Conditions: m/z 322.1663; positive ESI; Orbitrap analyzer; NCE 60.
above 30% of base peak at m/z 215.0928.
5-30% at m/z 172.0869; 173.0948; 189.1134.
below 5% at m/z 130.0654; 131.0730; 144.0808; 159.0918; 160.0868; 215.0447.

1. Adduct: [M+H]+
2. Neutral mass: 321.1590
3. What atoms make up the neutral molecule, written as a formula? C18H19N5O
4. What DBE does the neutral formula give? 12
5. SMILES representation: C(NC(=O)Nc1ccccc1C)c1cc(-c2ccncc2)nn1C
